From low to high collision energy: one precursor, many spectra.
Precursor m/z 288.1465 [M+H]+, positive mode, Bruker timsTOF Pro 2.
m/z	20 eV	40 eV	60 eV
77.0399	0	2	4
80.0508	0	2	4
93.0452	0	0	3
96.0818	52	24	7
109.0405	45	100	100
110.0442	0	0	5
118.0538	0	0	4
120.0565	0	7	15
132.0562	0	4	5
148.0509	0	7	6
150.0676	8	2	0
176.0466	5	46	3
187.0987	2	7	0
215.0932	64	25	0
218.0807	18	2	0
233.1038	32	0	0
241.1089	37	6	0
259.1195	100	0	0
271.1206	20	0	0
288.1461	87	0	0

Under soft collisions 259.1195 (C13H15N4O2+) leads; under hard collisions 109.0405 (C5H5N2O+) leads.
{"fragments": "271.1206 C14H15N4O2+; 259.1195 C13H15N4O2+; 241.1089 C13H13N4O+; 233.1038 C11H13N4O2+; 218.0807 C10H10N4O2+; 215.0932 C11H11N4O+; 176.0466 C8H6N3O2+; 120.0565 C6H6N3+", "formula": "C14H17N5O2", "smiles": "Cn1ccc(-c2cc(C(=O)NC3CC4(C3)CC4N)no2)n1"}
